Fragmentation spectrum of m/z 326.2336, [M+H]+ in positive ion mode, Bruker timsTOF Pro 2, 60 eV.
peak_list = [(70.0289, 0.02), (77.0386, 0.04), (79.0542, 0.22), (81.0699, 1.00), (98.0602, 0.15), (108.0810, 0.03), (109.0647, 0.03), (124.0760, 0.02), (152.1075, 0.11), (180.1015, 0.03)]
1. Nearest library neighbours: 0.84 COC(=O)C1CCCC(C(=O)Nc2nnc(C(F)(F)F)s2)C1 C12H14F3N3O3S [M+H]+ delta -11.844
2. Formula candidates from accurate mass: C18H31NO4 (+3.1 ppm), C16H28FN5O (-4.5 ppm), C13H32ClN5O2 (+5.8 ppm); 13 CHNOPSFCl formulas within 10 ppm
3. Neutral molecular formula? C18H31NO4
4. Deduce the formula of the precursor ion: C18H32NO4+
5. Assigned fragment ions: 152.1075 C9H14NO+; 98.0602 C5H8NO+; 81.0699 C6H9+; 79.0542 C6H7+; 77.0386 C6H5+
6. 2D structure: COC(=O)C1CCC(C(=O)NCCOC2CCCCCC2)CC1
